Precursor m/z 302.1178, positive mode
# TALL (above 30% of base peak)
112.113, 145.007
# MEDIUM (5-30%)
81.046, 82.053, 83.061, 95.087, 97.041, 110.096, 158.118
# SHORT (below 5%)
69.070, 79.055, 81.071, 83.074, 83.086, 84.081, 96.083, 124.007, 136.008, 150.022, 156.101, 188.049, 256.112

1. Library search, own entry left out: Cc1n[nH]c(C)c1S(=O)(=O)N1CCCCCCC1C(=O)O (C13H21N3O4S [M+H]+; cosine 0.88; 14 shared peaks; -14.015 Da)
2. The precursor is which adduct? [M+H]+
3. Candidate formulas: C15H18F3NS (-2.3 ppm), C12H19N3O4S (+3.0 ppm), C10H16FN7OS (-5.3 ppm), C14H17F2NO4 (-6.8 ppm), C12H20ClN5S (-7.5 ppm); 41 CHNOPSFCl formulas within 10 ppm
4. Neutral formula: C12H19N3O4S
5. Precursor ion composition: C12H20N3O4S+
6. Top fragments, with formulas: 158.118 C8H16NO2+, 145.007 C4H5N2O2S+, 112.113 C7H14N+, 110.096 C7H12N+, 95.087 C7H11+, 83.061 C4H7N2+, 82.053 C4H6N2+, 81.046 C4H5N2+
7. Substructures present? carboxylic acid, sulfonamide, pyrazole
8. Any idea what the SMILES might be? Cc1[nH]ncc1S(=O)(=O)N1CCCCCCC1C(=O)O
9. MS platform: Bruker timsTOF Pro 2
10. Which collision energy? 40 eV
11. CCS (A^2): 168.9
